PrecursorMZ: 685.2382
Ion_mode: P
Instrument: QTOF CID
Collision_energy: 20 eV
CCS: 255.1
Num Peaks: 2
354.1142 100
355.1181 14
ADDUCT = [2M+Na]+
FORMULA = C18H21NO3S
